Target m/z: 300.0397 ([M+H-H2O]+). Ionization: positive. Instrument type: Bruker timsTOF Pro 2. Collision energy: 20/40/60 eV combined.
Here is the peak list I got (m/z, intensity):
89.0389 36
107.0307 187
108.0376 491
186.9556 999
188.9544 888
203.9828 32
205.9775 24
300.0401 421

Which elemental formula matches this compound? C13H17BrFNO2. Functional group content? amide, alcohol, benzene ring, aryl fluoride, aryl bromide. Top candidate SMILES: CC(C)C(O)CC(=O)NCc1cc(F)ccc1Br. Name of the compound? N-[(2-bromo-5-fluorophenyl)methyl]-3-hydroxy-4-methylpentanamide.
